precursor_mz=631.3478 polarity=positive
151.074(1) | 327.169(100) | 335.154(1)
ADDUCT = [2M+Na]+
FORMULA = C17H24N2O3
FRAGMENTS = 327.169 C17H24N2NaO3+
NAME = N-{1-[(2R)-2-methoxy-2-phenylacetyl]piperidin-4-yl}propanamide
SMILES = CCC(=O)NC1CCN(C(=O)C(OC)c2ccccc2)CC1
INSTRUMENT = Bruker timsTOF Pro 2
COLLISION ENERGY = stepped 20/40/60 eV
CCS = 256.2
